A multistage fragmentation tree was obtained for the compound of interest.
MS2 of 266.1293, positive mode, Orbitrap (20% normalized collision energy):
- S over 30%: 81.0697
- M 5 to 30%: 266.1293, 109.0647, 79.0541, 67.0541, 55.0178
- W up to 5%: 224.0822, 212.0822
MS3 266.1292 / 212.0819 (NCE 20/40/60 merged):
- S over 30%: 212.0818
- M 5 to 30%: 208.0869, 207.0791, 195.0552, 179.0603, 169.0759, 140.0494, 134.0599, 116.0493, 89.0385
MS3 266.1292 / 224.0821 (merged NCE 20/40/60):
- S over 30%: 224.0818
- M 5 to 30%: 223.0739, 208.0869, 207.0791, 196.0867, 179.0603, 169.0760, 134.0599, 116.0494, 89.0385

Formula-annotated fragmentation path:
C16H16N3O+, minus C4H6 gives C12H10N3O+
C16H16N3O+, minus C3H6 gives C13H10N3O+
Adduct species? [M+H]+
Which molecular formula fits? C16H15N3O
Annotation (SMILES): c1cc(-c2noc(C3CC3C3CC3)n2)c2cc[nH]c2c1
